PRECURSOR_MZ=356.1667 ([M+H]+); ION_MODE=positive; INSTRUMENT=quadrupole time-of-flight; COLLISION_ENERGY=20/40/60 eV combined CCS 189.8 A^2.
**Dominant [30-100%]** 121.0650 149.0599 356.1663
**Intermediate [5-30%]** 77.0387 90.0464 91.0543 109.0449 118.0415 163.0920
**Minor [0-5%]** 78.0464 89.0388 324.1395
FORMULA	C21H22FNO3
GROUPS	ester; amide; methoxy; benzene ring; aryl fluoride
SMILES	COC(=O)c1ccc(CNC(=O)C2(c3cccc(F)c3)CCCC2)cc1
